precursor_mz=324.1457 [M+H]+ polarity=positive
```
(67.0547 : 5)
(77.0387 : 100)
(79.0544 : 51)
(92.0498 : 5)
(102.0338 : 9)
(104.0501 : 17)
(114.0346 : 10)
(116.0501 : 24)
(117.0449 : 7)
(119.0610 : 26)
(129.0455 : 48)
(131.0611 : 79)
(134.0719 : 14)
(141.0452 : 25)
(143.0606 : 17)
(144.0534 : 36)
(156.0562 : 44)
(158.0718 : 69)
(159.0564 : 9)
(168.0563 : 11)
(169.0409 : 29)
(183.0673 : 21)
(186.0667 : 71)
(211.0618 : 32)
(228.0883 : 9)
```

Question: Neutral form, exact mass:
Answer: 323.1382
Question: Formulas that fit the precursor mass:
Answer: C17H17N5O2 (+0.6 ppm), C12H23FN3O4P (-8.0 ppm), C13H23ClFN3O3 (-8.6 ppm); 34 CHNOPSFCl formulas within 10 ppm
Question: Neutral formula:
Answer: C17H17N5O2
Question: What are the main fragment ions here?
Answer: 211.0618 C11H7N4O+, 79.0544 C6H7+, 77.0387 C6H5+
Question: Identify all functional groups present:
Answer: alcohol; benzene ring; pyrazole; pyrimidine
Question: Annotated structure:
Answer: O=c1[nH]c(NC2C=CC(CO)C2)nc2c1cnn2-c1ccccc1
Question: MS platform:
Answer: Bruker timsTOF Pro 2
Question: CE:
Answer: 60 eV
Question: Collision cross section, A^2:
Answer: 179.3
